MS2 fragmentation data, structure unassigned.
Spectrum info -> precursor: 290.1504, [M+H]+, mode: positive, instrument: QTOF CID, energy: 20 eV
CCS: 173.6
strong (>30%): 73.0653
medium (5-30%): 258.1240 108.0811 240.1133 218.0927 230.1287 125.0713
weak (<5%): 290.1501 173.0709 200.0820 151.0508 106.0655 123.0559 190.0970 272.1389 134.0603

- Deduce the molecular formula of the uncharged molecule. C15H19N3O3
- What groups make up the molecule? amide, methoxy, benzene ring
- Which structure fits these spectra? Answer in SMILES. COC(C)(C)c1nc(CC(=O)Nc2ccc(C)cc2)no1
- What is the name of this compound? 2-[5-(2-methoxypropan-2-yl)-1,2,4-oxadiazol-3-yl]-N-(4-methylphenyl)acetamide
